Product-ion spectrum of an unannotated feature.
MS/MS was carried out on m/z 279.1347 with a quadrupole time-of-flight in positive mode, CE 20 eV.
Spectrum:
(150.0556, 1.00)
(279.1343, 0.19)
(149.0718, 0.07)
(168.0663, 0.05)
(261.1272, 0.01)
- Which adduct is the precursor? [M+H]+
- What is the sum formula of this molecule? C14H18N2O4
- Please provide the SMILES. Cc1cc(C)c(C(=O)NC2CCC(C(=O)O)C2)c(=O)[nH]1
